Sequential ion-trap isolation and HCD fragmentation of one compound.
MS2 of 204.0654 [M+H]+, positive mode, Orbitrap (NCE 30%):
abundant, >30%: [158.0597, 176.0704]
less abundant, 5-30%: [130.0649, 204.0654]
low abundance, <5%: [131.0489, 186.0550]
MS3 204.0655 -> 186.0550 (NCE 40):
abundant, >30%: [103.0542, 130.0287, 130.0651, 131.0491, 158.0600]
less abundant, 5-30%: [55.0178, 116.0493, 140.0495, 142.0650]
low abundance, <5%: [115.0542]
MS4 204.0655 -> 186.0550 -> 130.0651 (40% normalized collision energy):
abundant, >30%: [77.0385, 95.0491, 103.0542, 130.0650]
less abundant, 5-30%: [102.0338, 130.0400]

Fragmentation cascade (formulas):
C11H10NO3+ -(H2O)-> C11H8NO2+ -(C2O2)-> C9H8N+
Empirical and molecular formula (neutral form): C11H9NO3
Candidate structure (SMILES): C(=O)(O)c1[nH]c(=O)c2ccccc2c1C
State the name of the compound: 4-Methyl-1-oxo-1,2-dihydroisoquinoline-3-carboxylic acid
